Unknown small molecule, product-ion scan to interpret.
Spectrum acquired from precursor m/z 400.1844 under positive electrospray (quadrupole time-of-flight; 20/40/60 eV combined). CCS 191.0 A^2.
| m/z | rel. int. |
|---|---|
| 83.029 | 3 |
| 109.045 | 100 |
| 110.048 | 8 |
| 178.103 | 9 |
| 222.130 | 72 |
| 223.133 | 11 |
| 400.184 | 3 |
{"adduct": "[M+H]+", "neutral_mass": "399.1758", "formula": "C22H23F2N3O2", "smiles": "c1cc(F)ccc1CN(Cc1nc(Cc2cccc(F)c2)no1)C1CCOCC1"}
